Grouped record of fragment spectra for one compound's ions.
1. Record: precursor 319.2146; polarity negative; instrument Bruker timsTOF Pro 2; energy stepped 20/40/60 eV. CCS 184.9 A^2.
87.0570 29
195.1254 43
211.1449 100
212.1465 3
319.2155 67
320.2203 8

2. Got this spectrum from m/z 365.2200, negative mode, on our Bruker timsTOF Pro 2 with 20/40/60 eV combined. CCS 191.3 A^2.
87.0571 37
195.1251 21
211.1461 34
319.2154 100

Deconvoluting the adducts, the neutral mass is 320.2219 from 319.2146 as [M-H]-, 320.2218 from 365.2200 as [M+HCOO]-.
Formula	C17H28N4O2
Fragments	from the [M-H]- precursor, 211.1449 C11H19N2O2-, 195.1254 C9H15N4O-, 87.0570 C3H7N2O-
Smiles	CC(NC(=O)CC1CCCCC1)C(=O)NCCc1nccn1C
